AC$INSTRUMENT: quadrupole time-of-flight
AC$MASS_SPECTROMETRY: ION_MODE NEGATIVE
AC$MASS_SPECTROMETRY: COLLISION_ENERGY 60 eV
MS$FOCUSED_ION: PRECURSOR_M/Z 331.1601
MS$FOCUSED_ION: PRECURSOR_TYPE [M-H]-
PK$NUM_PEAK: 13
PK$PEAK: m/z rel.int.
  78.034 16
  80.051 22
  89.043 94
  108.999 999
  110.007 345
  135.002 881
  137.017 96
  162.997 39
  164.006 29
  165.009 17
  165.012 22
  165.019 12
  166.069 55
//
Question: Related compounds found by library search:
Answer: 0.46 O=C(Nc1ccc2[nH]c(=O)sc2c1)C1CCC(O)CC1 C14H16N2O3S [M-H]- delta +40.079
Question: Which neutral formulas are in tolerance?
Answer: C17H24N4OS (+0.9 ppm), C15H26FN2O3P (+2.6 ppm), C8H23F2N8O2P (+7.3 ppm), C17H21FN4O2 (+7.6 ppm); 35 CHNOPSFCl formulas within 10 ppm
Question: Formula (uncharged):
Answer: C17H24N4OS
Question: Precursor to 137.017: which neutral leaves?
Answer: C11H18N2O
Question: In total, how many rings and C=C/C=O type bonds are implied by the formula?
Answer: 8
Question: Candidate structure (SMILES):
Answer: CC(C)(C)Sc1cc(CNC(=O)N2CCC(C#N)CC2)ccn1
